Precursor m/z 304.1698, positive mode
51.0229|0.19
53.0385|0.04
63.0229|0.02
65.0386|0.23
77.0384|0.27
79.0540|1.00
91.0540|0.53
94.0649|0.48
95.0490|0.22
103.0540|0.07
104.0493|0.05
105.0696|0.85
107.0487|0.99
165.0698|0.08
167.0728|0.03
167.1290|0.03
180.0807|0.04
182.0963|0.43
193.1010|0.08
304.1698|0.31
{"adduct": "[M+H]+", "formula": "C21H21NO", "fragments": "107.0487 C7H7O+; 105.0696 C8H9+; 94.0649 C6H8N+; 91.0540 C7H7+; 79.0540 C6H7+", "smiles": "OC(CC(Nc1ccccc1)c1ccccc1)c1ccccc1", "instrument": "Orbitrap ID-X, MSn scans merged into one pseudo-MS2", "collision_energy": "merged NCE 20/30/40/45/60"}
